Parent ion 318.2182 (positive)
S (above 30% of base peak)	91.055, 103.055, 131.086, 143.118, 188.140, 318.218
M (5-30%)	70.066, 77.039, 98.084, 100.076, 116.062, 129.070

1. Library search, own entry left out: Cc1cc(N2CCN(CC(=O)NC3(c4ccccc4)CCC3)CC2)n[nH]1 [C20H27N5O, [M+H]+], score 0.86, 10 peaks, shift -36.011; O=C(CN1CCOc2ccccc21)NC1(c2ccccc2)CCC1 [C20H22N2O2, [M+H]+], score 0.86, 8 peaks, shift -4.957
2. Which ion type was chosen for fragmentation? [M+H]+
3. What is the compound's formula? C18H27N3O2
4. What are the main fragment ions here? 188.140 C8H18N3O2+; 143.118 C7H15N2O+; 131.086 C10H11+; 116.062 C9H8+; 103.055 C8H7+; 100.076 C5H10NO+; 98.084 C5H10N2+; 91.055 C7H7+
5. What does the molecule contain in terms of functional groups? amide, alcohol, tertiary amine, benzene ring, piperazine
6. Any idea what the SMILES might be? O=C(CN1CCN(CCO)CC1)NC1(c2ccccc2)CCC1
7. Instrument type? Bruker timsTOF Pro 2
8. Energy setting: 20/40/60 eV combined
9. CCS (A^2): 174.7
